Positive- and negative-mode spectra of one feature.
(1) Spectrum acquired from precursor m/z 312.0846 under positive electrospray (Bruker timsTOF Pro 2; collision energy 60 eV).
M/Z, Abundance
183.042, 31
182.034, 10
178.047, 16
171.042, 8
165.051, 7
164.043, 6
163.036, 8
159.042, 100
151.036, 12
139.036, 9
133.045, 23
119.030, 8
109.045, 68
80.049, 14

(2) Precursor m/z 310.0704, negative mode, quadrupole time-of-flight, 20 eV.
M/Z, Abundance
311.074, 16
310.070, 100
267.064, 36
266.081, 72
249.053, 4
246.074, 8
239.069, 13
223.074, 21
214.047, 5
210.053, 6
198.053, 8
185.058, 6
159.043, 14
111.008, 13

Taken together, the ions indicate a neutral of 311.0773 from 312.0846 as [M+H]+, 311.0777 from 310.0704 as [M-H]-.
What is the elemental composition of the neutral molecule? C15H12F3NO3
Annotate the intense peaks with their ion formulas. from the [M+H]+ precursor, 183.042 C10H6F3+, 151.036 C9H5F2+, 133.045 C9H6F+, 109.045 C7H6F+, 80.049 C5H6N+
Top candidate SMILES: O=C(O)C1CC1C(=O)NCC#Cc1ccc(C(F)(F)F)cc1
